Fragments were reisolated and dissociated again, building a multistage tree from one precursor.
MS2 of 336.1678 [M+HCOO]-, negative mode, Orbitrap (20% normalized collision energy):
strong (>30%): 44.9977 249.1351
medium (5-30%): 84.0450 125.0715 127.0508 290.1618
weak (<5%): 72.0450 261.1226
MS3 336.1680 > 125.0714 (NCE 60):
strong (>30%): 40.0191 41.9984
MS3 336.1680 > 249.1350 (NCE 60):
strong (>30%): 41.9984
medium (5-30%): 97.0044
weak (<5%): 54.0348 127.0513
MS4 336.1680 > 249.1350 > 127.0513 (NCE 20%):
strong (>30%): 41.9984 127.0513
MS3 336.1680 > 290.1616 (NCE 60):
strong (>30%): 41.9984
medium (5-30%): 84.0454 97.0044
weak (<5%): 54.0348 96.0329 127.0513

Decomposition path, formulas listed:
C15H22N5O4- -(C9H13N3O3)-> C6H9N2O-
C15H22N5O4- -(CH2O2)-> C14H20N5O2-
1. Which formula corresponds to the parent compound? C14H21N5O2
2. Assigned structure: CCc1onc(C)c1NC(=O)NCc1c(C)nn(C)c1C
